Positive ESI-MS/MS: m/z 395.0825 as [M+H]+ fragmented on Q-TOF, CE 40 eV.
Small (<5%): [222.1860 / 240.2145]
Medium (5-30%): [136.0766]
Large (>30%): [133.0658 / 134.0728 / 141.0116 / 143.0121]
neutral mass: 394.0754
precursor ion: C18H20ClN2O4S+
fragments: 136.0766 C8H10NO+; 133.0658 C9H9O+
formula: C18H19ClN2O4S
rdbe: 10
groups: sulfone, urea, benzene ring, aryl chloride
smiles: CC1Oc2ccccc2C1NC(=O)NCc1ccc(S(C)(=O)=O)c(Cl)c1
